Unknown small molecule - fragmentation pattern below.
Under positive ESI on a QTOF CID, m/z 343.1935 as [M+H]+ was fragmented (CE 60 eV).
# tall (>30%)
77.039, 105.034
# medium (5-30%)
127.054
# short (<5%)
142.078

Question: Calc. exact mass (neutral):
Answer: 342.1856
Question: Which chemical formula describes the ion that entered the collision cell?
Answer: C19H24FN4O+
Question: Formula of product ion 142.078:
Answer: C6H9FN3+
Question: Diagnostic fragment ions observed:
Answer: 105.034 = benzoyl, 77.039 = phenyl
Question: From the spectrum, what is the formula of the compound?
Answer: C19H23FN4O
Question: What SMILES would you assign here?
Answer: CCc1ncnc(NCC2CCN(C(=O)c3ccccc3)CC2)c1F
